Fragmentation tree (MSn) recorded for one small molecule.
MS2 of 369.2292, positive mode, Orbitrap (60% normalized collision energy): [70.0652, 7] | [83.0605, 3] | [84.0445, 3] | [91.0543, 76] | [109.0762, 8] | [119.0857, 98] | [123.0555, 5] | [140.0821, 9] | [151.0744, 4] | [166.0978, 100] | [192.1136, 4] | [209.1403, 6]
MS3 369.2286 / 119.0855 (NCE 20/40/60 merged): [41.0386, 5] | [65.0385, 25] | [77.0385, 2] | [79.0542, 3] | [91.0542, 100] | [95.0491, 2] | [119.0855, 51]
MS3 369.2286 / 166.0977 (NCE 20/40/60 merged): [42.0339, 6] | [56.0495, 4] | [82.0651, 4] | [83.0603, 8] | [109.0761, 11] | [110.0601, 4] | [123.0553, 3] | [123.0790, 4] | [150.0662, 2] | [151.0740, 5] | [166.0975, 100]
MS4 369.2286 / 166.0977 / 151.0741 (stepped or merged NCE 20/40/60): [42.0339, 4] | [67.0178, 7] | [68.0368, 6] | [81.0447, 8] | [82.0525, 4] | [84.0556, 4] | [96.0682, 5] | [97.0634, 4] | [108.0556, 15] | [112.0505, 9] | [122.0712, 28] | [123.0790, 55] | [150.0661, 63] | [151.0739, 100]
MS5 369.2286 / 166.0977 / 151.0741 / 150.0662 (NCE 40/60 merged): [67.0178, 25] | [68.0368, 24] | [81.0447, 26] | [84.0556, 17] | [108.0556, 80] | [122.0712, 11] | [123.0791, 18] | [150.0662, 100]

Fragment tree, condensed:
C21H29N4O2+, minus C12H18N4O2 gives C9H11+
C21H29N4O2+, minus C13H17NO gives C8H12N3O+, minus CH3 gives C7H9N3O+, minus H gives C7H8N3O+
{"adduct": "[M+H]+", "formula": "C21H28N4O2", "smiles": "c1ccccc1C(C)(C)CC(=O)N1CCN(c2nc(C)cc(OC)n2)CC1"}
